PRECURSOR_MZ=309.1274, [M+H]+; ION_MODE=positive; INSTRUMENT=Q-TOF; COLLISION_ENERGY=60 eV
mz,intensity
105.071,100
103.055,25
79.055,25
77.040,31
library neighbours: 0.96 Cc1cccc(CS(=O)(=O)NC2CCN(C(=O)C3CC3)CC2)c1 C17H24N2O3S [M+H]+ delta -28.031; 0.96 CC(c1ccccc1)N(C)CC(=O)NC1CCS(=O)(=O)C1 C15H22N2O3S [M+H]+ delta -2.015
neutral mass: 308.1195
formula: C15H20N2O3S
fragments: 105.071 C8H9+; 79.055 C6H7+; 77.040 C6H5+
smiles: Cc1cccc(CS(=O)(=O)Cc2noc(CC(C)C)n2)c1
